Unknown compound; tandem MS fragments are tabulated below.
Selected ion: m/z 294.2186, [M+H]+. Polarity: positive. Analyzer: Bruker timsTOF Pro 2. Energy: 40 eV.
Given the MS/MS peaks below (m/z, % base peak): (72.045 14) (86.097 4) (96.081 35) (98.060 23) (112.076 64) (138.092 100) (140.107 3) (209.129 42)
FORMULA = C16H27N3O2
SMILES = CCN(CCNC(=O)C(C)(C)c1c(C)noc1C)C1CC1
